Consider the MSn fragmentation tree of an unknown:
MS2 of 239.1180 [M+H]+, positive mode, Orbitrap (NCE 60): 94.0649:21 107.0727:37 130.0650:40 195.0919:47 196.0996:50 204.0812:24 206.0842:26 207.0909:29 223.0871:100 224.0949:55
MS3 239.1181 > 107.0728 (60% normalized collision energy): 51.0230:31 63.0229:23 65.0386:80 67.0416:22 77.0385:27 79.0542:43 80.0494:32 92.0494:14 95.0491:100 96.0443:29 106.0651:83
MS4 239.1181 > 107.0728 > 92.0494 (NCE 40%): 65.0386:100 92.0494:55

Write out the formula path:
C15H15N2O+ -(C8H6NO)-> C7H9N+ -(CH3)-> C6H6N+
Formula: C15H14N2O
Class: Indolines
Smiles: Cc1cc(C)c(C=C2C(=O)Nc3ccccc32)[nH]1
Name: Semaxanib
